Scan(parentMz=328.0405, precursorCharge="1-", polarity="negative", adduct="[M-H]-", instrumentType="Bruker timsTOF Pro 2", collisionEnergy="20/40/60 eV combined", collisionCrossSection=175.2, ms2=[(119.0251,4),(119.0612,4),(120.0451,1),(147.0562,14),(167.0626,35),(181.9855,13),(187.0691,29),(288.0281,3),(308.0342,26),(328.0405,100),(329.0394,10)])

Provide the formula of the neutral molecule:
C13H13F2N3OS2
SMILES:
O=C(CC1CCCC1(F)F)Nc1nc(-c2ccsc2)ns1
